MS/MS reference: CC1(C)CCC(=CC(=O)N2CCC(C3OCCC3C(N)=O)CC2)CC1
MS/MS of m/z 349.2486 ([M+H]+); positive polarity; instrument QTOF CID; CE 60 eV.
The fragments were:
79.055 0.32 C6H7+; 81.071 1.00 C6H9+; 91.055 0.30 C7H7+; 95.086 0.14 C7H11+; 107.086 0.52 C8H11+; 109.102 0.15 C8H13+; 151.112 0.20 C10H15O+; 182.118 0.30 C10H16NO2+
CCS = 191.2
